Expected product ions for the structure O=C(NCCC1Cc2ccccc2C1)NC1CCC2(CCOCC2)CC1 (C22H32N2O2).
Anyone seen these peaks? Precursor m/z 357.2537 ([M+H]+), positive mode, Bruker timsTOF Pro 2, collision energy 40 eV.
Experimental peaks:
m/z | 145.102 | 117.071 | 109.102 | 205.134 | 357.255 | 162.128 | 135.118 | 107.086 | 93.070 | 91.055 | 79.056 | 143.086
RelativeIntensity | 100 | 19 | 12 | 10 | 9 | 6 | 6 | 5 | 5 | 4 | 3 | 3
label | C11H13+ | C9H9+ | C8H13+ | C12H17N2O+ | C22H33N2O2+ | C11H16N+ | C10H15+ | C8H11+ | C7H9+ | C7H7+ | C6H7+ | C11H11+
